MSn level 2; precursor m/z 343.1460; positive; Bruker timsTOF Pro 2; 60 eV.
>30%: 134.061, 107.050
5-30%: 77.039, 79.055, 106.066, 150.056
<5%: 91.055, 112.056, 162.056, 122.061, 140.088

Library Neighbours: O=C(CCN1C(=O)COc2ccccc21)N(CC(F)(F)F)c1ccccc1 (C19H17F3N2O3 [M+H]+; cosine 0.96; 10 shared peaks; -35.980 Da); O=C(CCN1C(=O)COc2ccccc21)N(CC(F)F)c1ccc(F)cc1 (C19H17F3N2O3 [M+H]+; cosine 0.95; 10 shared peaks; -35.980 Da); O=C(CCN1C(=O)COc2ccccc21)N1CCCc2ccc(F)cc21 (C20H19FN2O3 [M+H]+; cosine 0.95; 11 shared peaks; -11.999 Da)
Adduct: [M+H]+
Candidate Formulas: C19H19FN2O3 (+2.2 ppm), C15H18N8S (+3.5 ppm), C17H18F4N2O (+9.3 ppm); 66 CHNOPSFCl formulas within 10 ppm
Formula: C19H19FN2O3
Rdbe: 11
Smiles: C(CN1C(=O)COc2ccccc21)C(=O)N(CC)c1cccc(F)c1
Name: N-ethyl-N-(3-fluorophenyl)-3-(3-oxo-3,4-dihydro-2H-1,4-benzoxazin-4-yl)propanamide
